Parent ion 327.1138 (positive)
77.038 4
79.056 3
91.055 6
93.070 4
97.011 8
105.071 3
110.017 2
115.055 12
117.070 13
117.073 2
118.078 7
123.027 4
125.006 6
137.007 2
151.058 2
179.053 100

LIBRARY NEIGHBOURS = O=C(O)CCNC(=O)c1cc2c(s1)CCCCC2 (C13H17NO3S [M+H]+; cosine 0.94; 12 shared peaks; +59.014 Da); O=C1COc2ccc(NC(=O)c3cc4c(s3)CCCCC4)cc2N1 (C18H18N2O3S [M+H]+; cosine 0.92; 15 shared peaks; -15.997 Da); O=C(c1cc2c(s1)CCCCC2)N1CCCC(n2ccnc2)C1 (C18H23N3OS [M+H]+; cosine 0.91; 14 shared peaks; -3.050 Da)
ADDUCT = [M+Na]+
FORMULA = C16H20N2O2S
RDBE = 8
SMILES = CN(Cc1cc(C)on1)C(=O)c1cc2c(s1)CCCCC2
INSTRUMENT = Bruker timsTOF Pro 2
COLLISION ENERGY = 60 eV
CCS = 185.4
